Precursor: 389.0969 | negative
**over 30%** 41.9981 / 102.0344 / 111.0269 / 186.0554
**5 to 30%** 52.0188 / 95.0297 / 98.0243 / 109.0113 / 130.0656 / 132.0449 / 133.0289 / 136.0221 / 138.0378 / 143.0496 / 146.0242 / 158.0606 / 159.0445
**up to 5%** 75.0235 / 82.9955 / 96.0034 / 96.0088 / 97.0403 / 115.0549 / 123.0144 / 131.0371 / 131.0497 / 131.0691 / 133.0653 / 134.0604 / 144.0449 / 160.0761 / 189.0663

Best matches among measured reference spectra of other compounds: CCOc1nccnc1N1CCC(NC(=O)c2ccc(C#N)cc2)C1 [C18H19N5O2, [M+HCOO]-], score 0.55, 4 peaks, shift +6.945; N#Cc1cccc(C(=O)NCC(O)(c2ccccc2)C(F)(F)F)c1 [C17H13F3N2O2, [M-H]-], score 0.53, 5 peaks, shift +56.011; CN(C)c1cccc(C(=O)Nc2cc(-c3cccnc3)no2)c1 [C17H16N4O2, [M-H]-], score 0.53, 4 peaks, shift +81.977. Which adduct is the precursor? [M-H]-. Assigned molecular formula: C19H19FN2O4S. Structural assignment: O=C(CCC(=O)N1CCc2sccc2C1)NC(C(=O)O)c1ccccc1F. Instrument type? Orbitrap ID-X. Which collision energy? NCE 60%.
